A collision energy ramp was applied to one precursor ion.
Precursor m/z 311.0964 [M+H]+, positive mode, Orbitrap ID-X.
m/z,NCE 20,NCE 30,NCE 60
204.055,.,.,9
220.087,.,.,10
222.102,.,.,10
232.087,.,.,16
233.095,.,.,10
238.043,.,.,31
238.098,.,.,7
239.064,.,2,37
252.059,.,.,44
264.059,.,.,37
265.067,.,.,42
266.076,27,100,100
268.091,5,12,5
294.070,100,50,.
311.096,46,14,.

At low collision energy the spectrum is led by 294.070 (C16H12N3OS+); at high energy, 266.076 (C15H12N3S+) takes over.
Provide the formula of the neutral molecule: C16H14N4OS. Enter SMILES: N#Cc1c(SCC(N)=O)nc2c(c1-c1cccnc1)CCC2.
